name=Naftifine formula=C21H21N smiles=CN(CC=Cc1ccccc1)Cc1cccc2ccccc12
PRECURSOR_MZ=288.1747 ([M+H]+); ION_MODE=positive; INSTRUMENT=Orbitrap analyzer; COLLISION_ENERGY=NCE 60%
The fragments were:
strong (>30%): 115.0540 [C9H7+] 117.0696 [C9H9+] 141.0696 [C11H9+]
medium (5-30%): 91.0539 [C7H7+]
